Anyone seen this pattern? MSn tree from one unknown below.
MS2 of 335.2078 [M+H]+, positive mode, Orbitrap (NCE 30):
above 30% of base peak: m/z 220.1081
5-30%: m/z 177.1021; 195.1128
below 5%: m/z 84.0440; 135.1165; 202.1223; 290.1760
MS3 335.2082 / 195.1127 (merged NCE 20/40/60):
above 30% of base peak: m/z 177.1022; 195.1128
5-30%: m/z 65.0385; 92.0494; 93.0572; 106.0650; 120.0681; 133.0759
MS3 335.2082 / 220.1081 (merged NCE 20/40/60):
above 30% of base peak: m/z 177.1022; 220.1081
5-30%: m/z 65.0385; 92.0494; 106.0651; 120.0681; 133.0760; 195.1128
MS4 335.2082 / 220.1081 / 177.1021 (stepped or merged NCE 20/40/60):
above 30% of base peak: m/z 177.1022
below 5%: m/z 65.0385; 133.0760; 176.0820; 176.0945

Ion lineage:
C17H27N4O3+, minus C6H13NO gives C11H14N3O2+, minus CHNO gives C10H13N2O+
FORMULA	C17H26N4O3
SMILES	CC1CN(C(=O)NCc2cccc(N3CCOCC3)n2)C(C)CO1
